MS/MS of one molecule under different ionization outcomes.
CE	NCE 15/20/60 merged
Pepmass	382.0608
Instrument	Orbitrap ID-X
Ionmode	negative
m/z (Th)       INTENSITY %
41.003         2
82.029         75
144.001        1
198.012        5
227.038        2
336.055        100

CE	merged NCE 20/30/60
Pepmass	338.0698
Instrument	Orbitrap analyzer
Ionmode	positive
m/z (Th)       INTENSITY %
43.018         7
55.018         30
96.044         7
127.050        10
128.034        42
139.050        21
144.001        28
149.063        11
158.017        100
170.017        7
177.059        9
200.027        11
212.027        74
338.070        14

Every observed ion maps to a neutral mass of 337.0626 from 382.0608 as [M+HCOO]-; 337.0625 from 338.0698 as [M+H]+.
1. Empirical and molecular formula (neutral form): C15H13ClFN3O3
2. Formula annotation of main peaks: from the [M+H]+ precursor, 212.027 C10H8ClFNO+, 158.017 C7H6ClFN+, 144.001 C6H4ClFN+, 139.050 C6H7N2O2+, 55.018 C3H3O+
3. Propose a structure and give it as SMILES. Clc1cc(NC(=O)C2CN(C(=O)c3cc(C)on3)C2)ccc1F
